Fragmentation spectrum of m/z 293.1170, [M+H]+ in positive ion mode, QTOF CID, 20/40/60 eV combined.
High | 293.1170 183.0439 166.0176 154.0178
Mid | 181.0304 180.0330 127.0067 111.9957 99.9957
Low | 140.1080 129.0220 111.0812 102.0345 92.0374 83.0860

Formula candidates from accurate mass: C11H20N2O5S (+1.5 ppm), C14H17ClN4O (+2.2 ppm), C10H21N4O2PS (-8.8 ppm); 40 CHNOPSFCl formulas within 10 ppm. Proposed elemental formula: C14H17ClN4O. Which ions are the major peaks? 183.0439 C7H8ClN4+; 181.0304 C7H6ClN4+; 166.0176 C7H5ClN3+; 154.0178 C6H5ClN3+; 83.0860 C6H11+. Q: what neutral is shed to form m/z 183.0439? C7H10O. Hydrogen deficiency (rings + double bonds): 8. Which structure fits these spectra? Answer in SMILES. C=C(C)CC(C)C(=O)NCc1nnc2c(Cl)cccn12. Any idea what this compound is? N-({8-chloro-[1,2,4]triazolo[4,3-a]pyridin-3-yl}methyl)-2,4-dimethylpent-4-enamide.
